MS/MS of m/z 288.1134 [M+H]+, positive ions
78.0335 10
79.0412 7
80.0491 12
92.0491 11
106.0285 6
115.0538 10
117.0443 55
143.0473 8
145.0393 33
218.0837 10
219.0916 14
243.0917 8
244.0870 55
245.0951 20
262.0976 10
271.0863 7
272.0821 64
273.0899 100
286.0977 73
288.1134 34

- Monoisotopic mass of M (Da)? 287.1059
- Possible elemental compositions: C7H18FN5O4S (-0.8 ppm), C18H13N3O (+0.9 ppm), C12H18ClF4N (-0.9 ppm), C10H14F5N3O (+1.5 ppm), C8H11F2N9O (+2.3 ppm); 16 CHNOPSFCl formulas within 5 ppm
- Formula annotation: C18H13N3O
- Which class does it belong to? Indoles and derivatives
- Biosynthetic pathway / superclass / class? Alkaloids > Tryptophan alkaloids > Carboline alkaloids
- Any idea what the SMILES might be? O=c1c2cnccc2cc2n1CCc1c-2[nH]c2ccccc12
- What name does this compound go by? Parvine
- Taxa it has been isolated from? Sarcocephalus latifolius, Sarcocephalus pobeguinii, Nauclea parva, among others
- MS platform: Orbitrap ID-X
- CE: NCE 75%
